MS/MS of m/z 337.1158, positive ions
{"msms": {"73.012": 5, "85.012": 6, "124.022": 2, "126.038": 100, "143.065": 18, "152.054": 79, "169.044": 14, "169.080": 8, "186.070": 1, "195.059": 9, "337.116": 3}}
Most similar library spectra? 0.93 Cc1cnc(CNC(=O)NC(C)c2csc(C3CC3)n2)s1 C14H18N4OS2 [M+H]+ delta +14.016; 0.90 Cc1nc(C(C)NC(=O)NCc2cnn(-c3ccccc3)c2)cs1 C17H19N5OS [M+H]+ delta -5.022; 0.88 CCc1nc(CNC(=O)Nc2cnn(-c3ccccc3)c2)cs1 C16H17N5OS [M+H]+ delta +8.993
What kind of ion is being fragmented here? [M+H]+
Which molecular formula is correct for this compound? C15H20N4OS2
Precursor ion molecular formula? C15H21N4OS2+
How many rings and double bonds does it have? 8
What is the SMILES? Cc1cnc(C(C)NC(=O)NC(C)c2csc(C3CC3)n2)s1
Instrument: Bruker timsTOF Pro 2
CE: stepped 20/40/60 eV
Collision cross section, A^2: 178.6
